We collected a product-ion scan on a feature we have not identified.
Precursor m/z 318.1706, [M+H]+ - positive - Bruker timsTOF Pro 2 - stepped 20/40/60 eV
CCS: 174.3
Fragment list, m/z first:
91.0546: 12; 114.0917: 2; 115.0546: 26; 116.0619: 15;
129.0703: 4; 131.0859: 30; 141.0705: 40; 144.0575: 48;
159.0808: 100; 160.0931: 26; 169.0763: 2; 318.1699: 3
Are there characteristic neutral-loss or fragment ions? 91.0546 = benzyl/tropylium. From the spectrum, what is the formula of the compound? C18H23NO4. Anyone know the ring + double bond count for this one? 8. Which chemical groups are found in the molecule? carboxylic acid, amide, benzene ring. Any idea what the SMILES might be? OC(=O)CN(C(=O)C1CC1c1ccccc1C)C1CCOCC1.
